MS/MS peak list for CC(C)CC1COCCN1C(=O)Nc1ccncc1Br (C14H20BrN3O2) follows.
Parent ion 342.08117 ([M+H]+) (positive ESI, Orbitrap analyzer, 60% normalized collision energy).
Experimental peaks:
55.05399=1.00
198.95026=0.81
88.03898=0.16
83.08520=0.15
114.05472=0.15
70.02842=0.12
44.04930=0.11
120.03159=0.08
58.06487=0.07
86.05972=0.07
137.03438=0.05
173.95489=0.04
144.13818=0.03
42.03367=0.03
72.04405=0.02
